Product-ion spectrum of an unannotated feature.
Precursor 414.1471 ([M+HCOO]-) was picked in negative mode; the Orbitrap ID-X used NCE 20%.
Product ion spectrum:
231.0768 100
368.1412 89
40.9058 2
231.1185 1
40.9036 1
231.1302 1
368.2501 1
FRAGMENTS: 368.1412 C20H19FN3O3-; 231.0768 C12H11N2O3-
FORMULA: C20H20FN3O3
SMILES: C(=O)(NC)c1cccc(NC(=O)C2CC(=O)N(c3ccc(F)c(C)c3)C2)c1
